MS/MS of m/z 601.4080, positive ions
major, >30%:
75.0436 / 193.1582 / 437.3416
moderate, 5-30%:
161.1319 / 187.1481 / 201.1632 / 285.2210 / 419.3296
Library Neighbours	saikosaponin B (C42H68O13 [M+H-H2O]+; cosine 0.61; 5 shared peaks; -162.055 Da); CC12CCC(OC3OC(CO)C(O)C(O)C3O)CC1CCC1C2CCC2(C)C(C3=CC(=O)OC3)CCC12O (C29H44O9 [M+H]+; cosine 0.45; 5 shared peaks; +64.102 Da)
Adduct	[M+H-H2O]+
Candidate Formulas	C34H60F2O5S (-2.7 ppm), C33H52F6N4 (+2.7 ppm), C34H61Cl2FN2O2 (+3.0 ppm), C36H58O8 (-3.0 ppm); 107 CHNOPSFCl formulas within 5 ppm
Formula	C36H58O8
Fragments	437.3416 C30H45O2+, 193.1582 C13H21O+, 75.0436 C3H7O2+
Rdbe	8
Class	Lipids and lipid-like molecules > Prenol lipids
Np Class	Terpenoids / Triterpenoids / Oleanane triterpenoids
Groups	alcohol; glycoside
Smiles	O1CC23CCC(C)(C)CC2C12C=CC1C4(C)CCC(OC5OC(C)C(O)C(O)C5O)C(C)(CO)C4CCC1(C)C2(C)CC3O
Instrument	Orbitrap ID-X
Collision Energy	NCE 30%
